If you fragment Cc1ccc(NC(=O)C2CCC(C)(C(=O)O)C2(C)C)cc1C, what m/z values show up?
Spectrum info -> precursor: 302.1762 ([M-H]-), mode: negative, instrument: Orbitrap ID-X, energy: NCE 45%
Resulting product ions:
- below 5%: 97.0655 [C6H9O-]
- 5-30%: 137.0968 [C9H13O-], 302.1768 [C18H24NO3-]
- above 30% of base peak: 120.0815 [C8H10N-], 258.1864 [C17H24NO-]
